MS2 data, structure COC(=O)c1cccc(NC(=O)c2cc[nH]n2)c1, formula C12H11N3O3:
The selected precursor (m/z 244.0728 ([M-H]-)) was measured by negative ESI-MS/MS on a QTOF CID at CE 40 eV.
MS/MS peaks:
212.0462 27 C11H6N3O2-
174.0565 370
150.0565 418 C8H8NO2-
146.0603 24
135.0328 642 C7H5NO2-
115.0422 320
91.0433 999 C6H5N-
81.0480 23
67.0307 477 C3H3N2-
